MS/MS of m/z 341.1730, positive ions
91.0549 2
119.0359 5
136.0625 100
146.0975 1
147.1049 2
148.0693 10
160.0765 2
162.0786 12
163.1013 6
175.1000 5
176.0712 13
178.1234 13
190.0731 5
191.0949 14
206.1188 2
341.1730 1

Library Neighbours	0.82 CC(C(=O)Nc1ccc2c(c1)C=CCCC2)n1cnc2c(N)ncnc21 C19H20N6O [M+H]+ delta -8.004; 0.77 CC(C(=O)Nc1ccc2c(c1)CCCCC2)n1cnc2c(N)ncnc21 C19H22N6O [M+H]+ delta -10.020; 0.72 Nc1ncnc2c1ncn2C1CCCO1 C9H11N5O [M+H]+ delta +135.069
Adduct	[M+H]+
Formula	C17H20N6O2
Smiles	c1(NC(=O)C(C)n2cnc3c(N)ncnc32)ccc(C)c(OC)c1C
Instrument	Bruker timsTOF Pro 2
Collision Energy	40 eV
Ccs	186.7
